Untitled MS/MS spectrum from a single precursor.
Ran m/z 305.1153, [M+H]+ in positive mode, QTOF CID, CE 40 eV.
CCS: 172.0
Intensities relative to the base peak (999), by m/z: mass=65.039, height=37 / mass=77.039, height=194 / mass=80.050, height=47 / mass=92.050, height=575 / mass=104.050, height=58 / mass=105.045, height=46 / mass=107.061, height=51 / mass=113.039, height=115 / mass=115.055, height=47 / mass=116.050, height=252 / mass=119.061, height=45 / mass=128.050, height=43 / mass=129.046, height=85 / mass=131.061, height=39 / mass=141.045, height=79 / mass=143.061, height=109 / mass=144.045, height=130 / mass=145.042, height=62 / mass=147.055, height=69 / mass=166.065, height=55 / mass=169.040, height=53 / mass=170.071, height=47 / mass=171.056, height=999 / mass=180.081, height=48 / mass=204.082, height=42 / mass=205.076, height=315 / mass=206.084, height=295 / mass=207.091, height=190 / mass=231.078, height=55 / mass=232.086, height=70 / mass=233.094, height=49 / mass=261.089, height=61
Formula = C16H12N6O
Smiles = O=c1c2cnn(-c3ccccc3)c2nnn1Cc1ccccn1
